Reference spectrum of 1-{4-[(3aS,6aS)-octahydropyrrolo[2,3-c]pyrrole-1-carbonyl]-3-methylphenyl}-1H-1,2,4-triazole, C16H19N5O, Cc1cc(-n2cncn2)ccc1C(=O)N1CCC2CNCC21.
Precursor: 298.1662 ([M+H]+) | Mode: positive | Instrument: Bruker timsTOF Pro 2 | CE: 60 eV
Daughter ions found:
abundant, >30%: 104.050 [C7H6N+]	132.045 [C8H6NO+]	77.039 [C6H5+]
less abundant, 5-30%: 186.067 [C10H8N3O+]	78.034 [C5H4N+]	159.056	131.061	158.071 [C9H8N3+]
